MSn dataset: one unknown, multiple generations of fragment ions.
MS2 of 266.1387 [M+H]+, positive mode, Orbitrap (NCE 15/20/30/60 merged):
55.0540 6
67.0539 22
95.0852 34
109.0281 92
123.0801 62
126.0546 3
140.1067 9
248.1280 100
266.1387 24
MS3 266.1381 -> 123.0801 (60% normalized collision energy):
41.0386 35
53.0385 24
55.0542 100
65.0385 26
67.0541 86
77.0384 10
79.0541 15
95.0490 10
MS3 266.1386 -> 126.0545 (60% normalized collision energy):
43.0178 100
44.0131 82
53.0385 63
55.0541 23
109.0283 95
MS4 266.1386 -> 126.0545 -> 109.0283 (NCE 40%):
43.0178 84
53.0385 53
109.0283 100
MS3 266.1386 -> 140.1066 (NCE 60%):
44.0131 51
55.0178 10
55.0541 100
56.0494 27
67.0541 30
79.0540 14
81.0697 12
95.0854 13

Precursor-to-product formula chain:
C14H20NO4+ -(C6H9NO3)-> C8H11O+
C14H20NO4+ -(C8H12O2)-> C6H8NO2+ -(H3N)-> C6H5O2+
C14H20NO4+ -(C6H6O3)-> C8H14NO+
FORMULA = C14H19NO4
SMILES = Cc1occc1C(=O)NC1CCCCCC1C(=O)O
